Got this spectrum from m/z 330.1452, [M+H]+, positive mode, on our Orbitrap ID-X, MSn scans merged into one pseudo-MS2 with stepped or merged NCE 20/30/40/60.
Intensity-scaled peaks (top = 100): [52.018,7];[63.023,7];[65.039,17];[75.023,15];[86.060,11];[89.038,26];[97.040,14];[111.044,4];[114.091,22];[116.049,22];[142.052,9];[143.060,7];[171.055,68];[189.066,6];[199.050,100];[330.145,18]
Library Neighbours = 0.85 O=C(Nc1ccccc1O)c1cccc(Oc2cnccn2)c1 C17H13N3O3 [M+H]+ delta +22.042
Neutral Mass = 329.1376
Formula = C17H19N3O4
Fragments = 199.050 C11H7N2O2+; 171.055 C10H7N2O+; 89.038 C7H5+
Smiles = O=C(c1cccc(Oc2cnccn2)c1)N1CCOCC1CCO
